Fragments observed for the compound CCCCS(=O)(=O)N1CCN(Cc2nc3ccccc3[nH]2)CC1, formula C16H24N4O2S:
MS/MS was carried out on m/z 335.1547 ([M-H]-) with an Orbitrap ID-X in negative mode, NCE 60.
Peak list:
dominant (>30%): [215.130 [C12H15N4-], 130.053 [C8H6N2-]]
intermediate (5-30%): [205.101 [C8H17N2O2S-], 186.104 [C11H12N3-], 172.088 [C10H10N3-], 162.043, 149.039 [C4H9N2O2S-], 136.043 [C4H10NO2S-], 131.061 [C8H7N2-], 85.077 [C4H9N2-], 79.981 [H2NO2S-], 64.970 [HO2S-], 63.962 [O2S-]]
minor (<5%): [170.072 [C10H8N3-], 121.033 [C4H9O2S-], 78.973 [HNO2S-]]
